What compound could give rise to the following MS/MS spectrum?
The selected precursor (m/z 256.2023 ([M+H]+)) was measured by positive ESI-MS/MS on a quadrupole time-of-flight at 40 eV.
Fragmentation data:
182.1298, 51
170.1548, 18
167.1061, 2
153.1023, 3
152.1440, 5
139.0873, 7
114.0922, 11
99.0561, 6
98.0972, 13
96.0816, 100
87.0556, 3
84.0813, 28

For [M+H]+ the neutral molecule weighs 256.2023 - 1.0073 = 255.1950.
A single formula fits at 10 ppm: C13H25N3O2 (+1.4 ppm; RDBE 3).
Assign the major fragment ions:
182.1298 C9H16N3O+, loss of C4H10O
170.1548 C10H20NO+, loss of C3H6N2O
152.1440 C10H18N+, loss of C3H8N2O2
139.0873 C7H11N2O+, loss of C6H15NO
114.0922 C6H12NO+, loss of C7H14N2O
99.0561 C4H7N2O+, loss of C9H19NO
98.0972 C6H12N+, loss of C7H14N2O2
96.0816 C6H10N+, loss of C7H16N2O2
84.0813 C5H10N+, loss of C8H16N2O2; tetrahydropyridinium (piperidine type)
Structural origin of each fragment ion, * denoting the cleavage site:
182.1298 *CN1CCCC(N2CCNC2=O)C1
170.1548 *C1CCCN(CCC(C)(C)O)C1
152.1440 *C1CCCN(CCC(*)(C)C)C1
99.0561 *C(*)N1CCNC1=O
Compound: CC(C)(O)CCN1CCCC(N2CCNC2=O)C1; Formula: C13H25N3O2
